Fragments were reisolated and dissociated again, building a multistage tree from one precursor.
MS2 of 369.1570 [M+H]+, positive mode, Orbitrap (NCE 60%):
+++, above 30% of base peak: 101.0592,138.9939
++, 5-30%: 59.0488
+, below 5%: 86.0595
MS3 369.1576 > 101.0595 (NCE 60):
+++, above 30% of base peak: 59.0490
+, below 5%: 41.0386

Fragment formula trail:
C18H26ClN2O4+ -(C13H17ClN2O2)-> C5H9O2+
{"formula": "C18H25ClN2O4", "smiles": "COC(=O)CCCNC(=O)C(CC(C)C)NC(=O)c1ccc(Cl)cc1"}
